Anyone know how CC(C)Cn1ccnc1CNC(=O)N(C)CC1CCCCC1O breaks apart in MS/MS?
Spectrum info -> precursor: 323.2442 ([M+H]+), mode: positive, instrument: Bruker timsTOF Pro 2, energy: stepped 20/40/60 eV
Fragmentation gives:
>30% at m/z 180.1140 [C9H14N3O+]	144.1386 [C8H18NO+].
5-30% at m/z 137.1079 [C8H13N2+]	81.0455 [C4H5N2+]	124.0510 [C5H6N3O+]	323.2445 [C17H31N4O2+]	126.1285 [C8H16N+].
<5% at m/z 95.0860 [C7H11+].
